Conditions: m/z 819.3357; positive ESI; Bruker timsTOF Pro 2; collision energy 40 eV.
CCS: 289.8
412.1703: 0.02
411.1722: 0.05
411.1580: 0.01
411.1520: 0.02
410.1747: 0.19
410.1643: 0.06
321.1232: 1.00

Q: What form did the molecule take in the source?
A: [2M+H]+
Q: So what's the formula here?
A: C22H23N3O5
Q: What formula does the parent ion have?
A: C44H47N6O10+
Q: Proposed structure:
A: COC(=O)CNC(=O)c1ccc(NC(=O)c2ccc(N3CCCCC3=O)cc2)cc1
